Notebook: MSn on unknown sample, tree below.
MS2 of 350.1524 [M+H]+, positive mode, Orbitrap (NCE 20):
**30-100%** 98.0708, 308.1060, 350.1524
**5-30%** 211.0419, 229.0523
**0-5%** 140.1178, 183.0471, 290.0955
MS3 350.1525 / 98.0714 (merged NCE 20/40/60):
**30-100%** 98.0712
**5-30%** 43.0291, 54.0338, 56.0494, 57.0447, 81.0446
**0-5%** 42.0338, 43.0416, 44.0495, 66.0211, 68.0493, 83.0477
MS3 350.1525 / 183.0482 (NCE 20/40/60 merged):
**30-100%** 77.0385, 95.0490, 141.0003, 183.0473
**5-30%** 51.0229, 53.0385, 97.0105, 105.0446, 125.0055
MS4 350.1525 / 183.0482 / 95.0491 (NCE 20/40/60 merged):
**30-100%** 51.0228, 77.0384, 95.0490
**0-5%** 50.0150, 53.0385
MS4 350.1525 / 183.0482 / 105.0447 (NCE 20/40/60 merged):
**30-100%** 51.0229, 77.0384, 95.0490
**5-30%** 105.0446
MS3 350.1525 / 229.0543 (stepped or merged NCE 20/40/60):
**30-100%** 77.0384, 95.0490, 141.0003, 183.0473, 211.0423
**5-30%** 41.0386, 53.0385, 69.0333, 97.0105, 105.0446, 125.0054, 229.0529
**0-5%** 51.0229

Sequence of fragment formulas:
C17H24N3O3S+, minus C13H16O3S gives C4H8N3+
C17H24N3O3S+, minus C8H13N3O gives C9H11O2S+
1. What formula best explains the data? C17H23N3O3S
2. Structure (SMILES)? c1ccccc1S(=O)(=O)CCCC(=O)Nc1cc(C)nn1C(C)C
